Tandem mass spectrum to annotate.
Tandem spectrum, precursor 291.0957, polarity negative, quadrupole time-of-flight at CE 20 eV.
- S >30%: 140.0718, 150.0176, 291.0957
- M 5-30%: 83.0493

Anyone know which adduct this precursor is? [M-H]-. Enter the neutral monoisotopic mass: 292.1035. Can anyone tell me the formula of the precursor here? C12H14F3N2O3-. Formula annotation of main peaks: 150.0176 C5H3F3NO-; 140.0718 C7H10NO2-; 83.0493 C5H7O-. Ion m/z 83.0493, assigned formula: C5H7O-. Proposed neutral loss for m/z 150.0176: C7H11NO2. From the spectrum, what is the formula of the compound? C12H15F3N2O3. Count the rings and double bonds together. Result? 5. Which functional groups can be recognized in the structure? amide, alcohol, trifluoromethyl. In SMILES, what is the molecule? Cc1noc(C(F)(F)F)c1C(=O)NCC1(CO)CCC1.
